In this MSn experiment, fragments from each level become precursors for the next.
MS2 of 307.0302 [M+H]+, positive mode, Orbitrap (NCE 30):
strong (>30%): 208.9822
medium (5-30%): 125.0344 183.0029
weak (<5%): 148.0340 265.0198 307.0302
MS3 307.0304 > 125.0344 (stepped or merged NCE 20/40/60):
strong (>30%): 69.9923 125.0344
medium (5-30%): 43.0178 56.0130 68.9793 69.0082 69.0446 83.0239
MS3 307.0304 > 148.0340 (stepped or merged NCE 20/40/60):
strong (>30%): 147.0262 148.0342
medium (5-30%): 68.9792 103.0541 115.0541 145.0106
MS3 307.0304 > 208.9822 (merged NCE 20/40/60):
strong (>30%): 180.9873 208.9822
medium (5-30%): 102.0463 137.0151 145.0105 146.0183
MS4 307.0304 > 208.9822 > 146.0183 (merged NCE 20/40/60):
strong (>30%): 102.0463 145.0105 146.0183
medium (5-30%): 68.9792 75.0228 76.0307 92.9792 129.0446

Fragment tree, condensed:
C14H12ClN2O2S+ -(C9H7ClS)-> C5H5N2O2+
C14H12ClN2O2S+ -(C5H4ClN2O2)-> C9H8S+
C14H12ClN2O2S+ -(C4H6N2O)-> C10H6ClOS+ -(CClO)-> C9H6S+
{"formula": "C14H11ClN2O2S", "smiles": "O=C(Nc1cc(C)on1)c1sc2cc(C)ccc2c1Cl"}
